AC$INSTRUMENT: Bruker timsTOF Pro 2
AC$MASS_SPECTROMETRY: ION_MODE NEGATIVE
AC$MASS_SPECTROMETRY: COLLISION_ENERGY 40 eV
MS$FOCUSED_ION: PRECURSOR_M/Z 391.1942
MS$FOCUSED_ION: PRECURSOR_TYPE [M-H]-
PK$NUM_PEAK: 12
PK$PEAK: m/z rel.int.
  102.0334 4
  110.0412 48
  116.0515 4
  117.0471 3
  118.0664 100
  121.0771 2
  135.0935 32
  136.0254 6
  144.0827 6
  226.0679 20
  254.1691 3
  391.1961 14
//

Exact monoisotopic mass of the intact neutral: 392.2012. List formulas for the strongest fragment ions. 226.0679 C14H9FNO-; 118.0664 C8H8N-; 110.0412 C6H5FN-. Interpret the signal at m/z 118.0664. C8H8N-. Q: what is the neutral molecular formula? C23H25FN4O. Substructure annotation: amide; tertiary amine; benzene ring; piperidine; pyrazole; aryl fluoride. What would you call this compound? N-(4-fluorophenyl)-2-[4-(1-methyl-1H-pyrazol-5-yl)piperidin-1-yl]-2-phenylacetamide. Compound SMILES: c1cccc(C(C(=O)Nc2ccc(F)cc2)N2CCC(c3ccnn3C)CC2)c1.
